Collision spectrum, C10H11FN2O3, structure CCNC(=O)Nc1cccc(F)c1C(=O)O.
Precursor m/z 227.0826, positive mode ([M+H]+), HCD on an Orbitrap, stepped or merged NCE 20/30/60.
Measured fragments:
Big peaks (30-100%): [138.035]
Mid-size peaks (5-30%): [63.023; 83.029; 108.044; 110.040; 156.045]
Small peaks (0-5%): [80.049; 90.033; 182.081]
